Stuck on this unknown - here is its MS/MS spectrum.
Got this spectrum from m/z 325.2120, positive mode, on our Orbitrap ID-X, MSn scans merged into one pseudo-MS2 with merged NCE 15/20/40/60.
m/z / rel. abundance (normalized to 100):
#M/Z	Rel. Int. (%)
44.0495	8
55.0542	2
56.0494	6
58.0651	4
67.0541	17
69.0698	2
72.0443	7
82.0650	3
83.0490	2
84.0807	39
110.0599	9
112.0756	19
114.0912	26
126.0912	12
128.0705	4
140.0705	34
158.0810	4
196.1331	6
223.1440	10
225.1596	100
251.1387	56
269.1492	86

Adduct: [M+H]+
Formula: C17H28N2O4
Smiles: CC(C)(C)OC(=O)N1CCCC(C(=O)N2CC3COCC3C2)C1
